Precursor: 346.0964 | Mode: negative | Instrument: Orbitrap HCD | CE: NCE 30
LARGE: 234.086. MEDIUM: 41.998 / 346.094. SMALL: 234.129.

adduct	[M-H]-
formula	C17H18ClN3O3
groups	lactam; urea; benzene ring; aryl chloride
smiles	O=C1NC2=C(C(=O)N(CC3CCCO3)C2)C(c2ccccc2Cl)N1
